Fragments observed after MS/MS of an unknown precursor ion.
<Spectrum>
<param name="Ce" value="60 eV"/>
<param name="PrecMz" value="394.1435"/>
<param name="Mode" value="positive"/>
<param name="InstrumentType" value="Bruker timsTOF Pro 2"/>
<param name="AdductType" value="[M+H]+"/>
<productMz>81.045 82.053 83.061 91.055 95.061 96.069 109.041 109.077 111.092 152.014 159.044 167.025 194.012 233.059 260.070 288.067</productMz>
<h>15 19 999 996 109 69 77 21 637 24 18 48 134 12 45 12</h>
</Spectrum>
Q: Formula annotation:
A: C21H20ClN5O
Q: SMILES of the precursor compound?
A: c1cccc(Cn2c(NC(=O)c3cc(C)nn3CC)nc3cccc(Cl)c32)c1
